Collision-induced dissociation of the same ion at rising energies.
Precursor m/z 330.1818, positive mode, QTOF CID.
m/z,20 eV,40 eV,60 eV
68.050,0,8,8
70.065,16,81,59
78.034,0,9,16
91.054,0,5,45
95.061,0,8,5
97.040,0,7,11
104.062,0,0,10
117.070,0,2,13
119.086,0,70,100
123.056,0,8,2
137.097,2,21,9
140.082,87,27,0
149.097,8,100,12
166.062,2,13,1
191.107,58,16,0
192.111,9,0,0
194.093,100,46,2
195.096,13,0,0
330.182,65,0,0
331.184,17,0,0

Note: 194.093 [C9H12N3O2+] is the top peak at low CE, replaced by 119.086 [C9H11+] once the energy is high.
Which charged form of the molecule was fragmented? [M+H]+
Which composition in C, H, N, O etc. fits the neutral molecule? C18H23N3O3
In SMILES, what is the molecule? Cc1cc(C)c(C)c(OCCC(=O)N2CCCC2c2ncon2)c1
